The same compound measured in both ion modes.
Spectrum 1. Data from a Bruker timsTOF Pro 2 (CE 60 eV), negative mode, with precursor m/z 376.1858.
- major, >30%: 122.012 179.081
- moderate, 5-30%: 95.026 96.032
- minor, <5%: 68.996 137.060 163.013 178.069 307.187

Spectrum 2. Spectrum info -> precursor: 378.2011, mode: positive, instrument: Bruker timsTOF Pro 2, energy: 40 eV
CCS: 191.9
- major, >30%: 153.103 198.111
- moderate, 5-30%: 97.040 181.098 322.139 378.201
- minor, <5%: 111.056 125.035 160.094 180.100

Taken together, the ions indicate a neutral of 377.1931 from 376.1858 as [M-H]-; 377.1938 from 378.2011 as [M+H]+.
{"formula": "C17H26F3N3O3", "fragments": "from the [M-H]- precursor, 137.060 C8H9O2-; 122.012 C5H2N2O2-; 96.032 C4H4N2O-; 95.026 C4H3N2O-; 68.996 CF3-", "smiles": "CC(C)Cn1[nH]c(CC(=O)N2CCC(C(C)(O)C(F)(F)F)CC2)cc1=O"}
